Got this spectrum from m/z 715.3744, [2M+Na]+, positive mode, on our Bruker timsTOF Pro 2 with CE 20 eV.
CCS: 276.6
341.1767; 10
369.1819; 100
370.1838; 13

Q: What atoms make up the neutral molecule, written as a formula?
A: C17H23FN6O
